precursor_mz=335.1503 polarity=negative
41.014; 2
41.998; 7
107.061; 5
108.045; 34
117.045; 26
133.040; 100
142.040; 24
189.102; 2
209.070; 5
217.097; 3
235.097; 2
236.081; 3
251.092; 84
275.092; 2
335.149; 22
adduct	[M-H]-
neutral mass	336.1586
candidate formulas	C11H24N6O4S (-1.2 ppm), C9H18F2N10O2 (-1.9 ppm), C19H20N4O2 (-3.1 ppm), C15H16N10 (+4.9 ppm); 23 CHNOPSFCl formulas within 5 ppm
formula	C19H20N4O2
fragments	251.092 C14H11N4O-, 236.081 C14H10N3O-, 209.070 C13H9N2O-, 142.040 C8H4N3-, 108.045 C6H6NO-
smiles	Oc1cccc(Nc2nc(NCC3CCCO3)c3ccccc3n2)c1
name	GNF-Pf-2034
instrument	Orbitrap ID-X
collision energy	45% (normalized)
